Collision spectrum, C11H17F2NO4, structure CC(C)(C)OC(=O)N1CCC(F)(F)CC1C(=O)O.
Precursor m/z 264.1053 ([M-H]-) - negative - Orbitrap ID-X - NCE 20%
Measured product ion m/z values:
98.0405 (6, C5H5FN-), 164.0519 (21), 170.0249 (43), 190.0311 (100), 220.1143 (21), 264.1040 (39, C11H16F2NO4-)
